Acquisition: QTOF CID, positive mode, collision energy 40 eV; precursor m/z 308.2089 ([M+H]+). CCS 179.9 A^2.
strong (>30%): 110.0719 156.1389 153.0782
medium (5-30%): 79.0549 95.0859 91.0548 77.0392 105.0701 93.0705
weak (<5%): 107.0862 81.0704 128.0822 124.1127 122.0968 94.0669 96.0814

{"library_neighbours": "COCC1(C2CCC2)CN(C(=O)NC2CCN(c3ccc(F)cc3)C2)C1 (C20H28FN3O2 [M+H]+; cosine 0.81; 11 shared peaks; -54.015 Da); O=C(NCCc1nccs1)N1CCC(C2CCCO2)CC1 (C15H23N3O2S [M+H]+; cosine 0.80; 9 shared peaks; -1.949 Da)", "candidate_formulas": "C15H25N5O2 (+2.6 ppm), C10H26ClN9 (+5.4 ppm), C12H29N5O2S (-8.4 ppm), C10H23F2N9 (-9.2 ppm); 9 CHNOPSFCl formulas within 10 ppm", "formula": "C15H25N5O2", "fragments": "156.1389 C9H18NO+; 153.0782 C6H9N4O+; 110.0719 C5H8N3+", "smiles": "CCc1nc(CNC(=O)N2CC(COC)(C3CCC3)C2)n[nH]1"}
